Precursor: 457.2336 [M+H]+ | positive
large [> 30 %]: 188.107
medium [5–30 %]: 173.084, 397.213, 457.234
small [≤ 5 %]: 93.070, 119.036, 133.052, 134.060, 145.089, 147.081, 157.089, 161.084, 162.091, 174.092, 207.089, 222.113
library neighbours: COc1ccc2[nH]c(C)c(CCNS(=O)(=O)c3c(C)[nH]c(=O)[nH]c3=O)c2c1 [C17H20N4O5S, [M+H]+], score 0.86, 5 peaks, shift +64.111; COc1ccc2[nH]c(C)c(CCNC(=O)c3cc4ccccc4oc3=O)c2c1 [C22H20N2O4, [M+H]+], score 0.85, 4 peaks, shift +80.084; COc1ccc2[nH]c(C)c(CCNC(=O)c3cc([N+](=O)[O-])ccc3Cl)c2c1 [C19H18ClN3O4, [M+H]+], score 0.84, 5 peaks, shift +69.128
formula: C25H32N2O6
name: Vindoline
smiles: CCC12C=CCN3CCC4(c5ccc(OC)cc5N(C)C4C(O)(C(=O)OC)C1OC(C)=O)C32
main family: Apocynaceae
instrument: Orbitrap ID-X
collision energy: stepped or merged NCE 20/30/60
